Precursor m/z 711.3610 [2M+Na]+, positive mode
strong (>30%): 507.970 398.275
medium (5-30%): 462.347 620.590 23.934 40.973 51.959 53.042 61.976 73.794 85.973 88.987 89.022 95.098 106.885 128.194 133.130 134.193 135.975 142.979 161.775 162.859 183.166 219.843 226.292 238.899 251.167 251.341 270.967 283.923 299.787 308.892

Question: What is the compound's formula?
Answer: C18H24N4O3
Question: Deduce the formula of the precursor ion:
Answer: C36H48N8NaO6+
Question: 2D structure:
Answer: OC1(Cc2nc(C3CC3)no2)CCCN(Cc2ncc(C3CC3)o2)C1
Question: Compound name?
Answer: 3-[(3-cyclopropyl-1,2,4-oxadiazol-5-yl)methyl]-1-[(5-cyclopropyl-1,3-oxazol-2-yl)methyl]piperidin-3-ol
Question: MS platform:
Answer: Bruker timsTOF Pro 2
Question: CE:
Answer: 20/40/60 eV combined
Question: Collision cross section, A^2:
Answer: 249.5
